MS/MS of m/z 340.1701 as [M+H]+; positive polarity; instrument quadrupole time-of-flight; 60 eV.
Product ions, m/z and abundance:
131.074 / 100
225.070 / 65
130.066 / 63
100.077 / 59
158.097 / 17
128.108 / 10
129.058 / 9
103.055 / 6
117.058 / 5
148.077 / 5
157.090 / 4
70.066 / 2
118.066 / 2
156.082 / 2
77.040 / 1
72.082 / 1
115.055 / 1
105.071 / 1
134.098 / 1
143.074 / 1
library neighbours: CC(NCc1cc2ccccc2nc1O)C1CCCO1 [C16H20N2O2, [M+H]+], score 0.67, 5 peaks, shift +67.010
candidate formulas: C13H26FN3O4S (+0.1 ppm), C16H25N3O3S (+3.4 ppm), C18H26ClNO3 (+8.0 ppm); 40 CHNOPSFCl formulas within 10 ppm
formula: C16H25N3O3S
fragments: 225.070 C10H13N2O2S+; 131.074 C9H9N+; 130.066 C9H8N+
rdbe: 6
smiles: CNS(=O)(=O)c1ccc2c(c1)N(CCCN1CCOCC1)CC2
name: N-methyl-1-[3-(morpholin-4-yl)propyl]-2,3-dihydro-1H-indole-6-sulfonamide
